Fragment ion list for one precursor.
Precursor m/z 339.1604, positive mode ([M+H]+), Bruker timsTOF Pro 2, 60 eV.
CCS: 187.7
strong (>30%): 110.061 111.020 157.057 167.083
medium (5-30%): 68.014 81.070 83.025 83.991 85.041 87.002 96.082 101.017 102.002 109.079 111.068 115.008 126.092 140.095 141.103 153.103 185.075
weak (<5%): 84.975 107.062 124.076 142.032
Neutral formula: C14H22N6O2S. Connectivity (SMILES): C(C)(C)Cn1nnnc1SCC(=O)Nc1cc(C(C)(C)C)no1.
